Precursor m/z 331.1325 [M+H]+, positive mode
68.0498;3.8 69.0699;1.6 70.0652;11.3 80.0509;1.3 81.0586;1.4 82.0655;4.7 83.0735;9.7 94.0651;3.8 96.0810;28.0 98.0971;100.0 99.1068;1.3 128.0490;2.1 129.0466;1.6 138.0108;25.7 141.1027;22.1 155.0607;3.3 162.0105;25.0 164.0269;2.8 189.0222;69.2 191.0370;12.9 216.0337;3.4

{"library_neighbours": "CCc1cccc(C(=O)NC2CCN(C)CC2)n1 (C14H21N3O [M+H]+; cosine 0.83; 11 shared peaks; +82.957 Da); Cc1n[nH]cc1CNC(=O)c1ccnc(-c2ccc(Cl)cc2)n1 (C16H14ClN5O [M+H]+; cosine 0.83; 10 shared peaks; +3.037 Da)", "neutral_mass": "330.1247", "candidate_formulas": "C17H19ClN4O (+1.5 ppm), C16H19N4O2P (+2.0 ppm), C12H19ClF4N4 (+5.4 ppm); 64 CHNOPSFCl formulas within 10 ppm", "formula": "C17H19ClN4O", "smiles": "CN1CCC(NC(=O)c2ccnc(-c3ccc(Cl)cc3)n2)CC1", "instrument": "Bruker timsTOF Pro 2", "collision_energy": "60 eV", "ccs": "185.6"}
